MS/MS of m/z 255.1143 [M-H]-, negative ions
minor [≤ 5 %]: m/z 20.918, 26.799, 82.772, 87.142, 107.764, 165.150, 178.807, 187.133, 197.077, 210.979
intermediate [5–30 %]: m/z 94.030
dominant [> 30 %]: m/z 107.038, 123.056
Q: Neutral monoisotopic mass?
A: 256.1212
Q: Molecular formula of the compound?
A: C15H16N2O2
Q: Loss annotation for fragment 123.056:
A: C9H8O
Q: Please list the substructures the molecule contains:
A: amide; benzene ring; pyridine
Q: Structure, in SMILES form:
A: Cc1cccc(CC(=O)NCc2ncccc2O)c1
Q: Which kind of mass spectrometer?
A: Bruker timsTOF Pro 2
Q: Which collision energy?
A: 60 eV
Q: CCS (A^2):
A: 162.7
